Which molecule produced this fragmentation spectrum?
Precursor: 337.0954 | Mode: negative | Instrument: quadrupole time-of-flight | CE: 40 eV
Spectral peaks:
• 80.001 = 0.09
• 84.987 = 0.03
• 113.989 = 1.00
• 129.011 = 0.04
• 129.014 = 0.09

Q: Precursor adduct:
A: [M-H]-
Q: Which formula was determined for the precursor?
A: C12H16F3N4O2S-
Q: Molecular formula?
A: C12H17F3N4O2S
Q: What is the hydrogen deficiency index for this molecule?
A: 5
Q: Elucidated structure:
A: COc1cnc(NC(=O)NCC2CCN(CC(F)(F)F)C2)s1
